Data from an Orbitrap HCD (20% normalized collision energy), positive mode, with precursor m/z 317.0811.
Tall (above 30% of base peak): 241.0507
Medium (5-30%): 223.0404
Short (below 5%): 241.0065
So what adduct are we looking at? [M+H]+
Candidate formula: C20H12O4
Structure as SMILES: O=C(Oc1ccccc1)c1cc2c(ccc3ccccc32)oc1=O
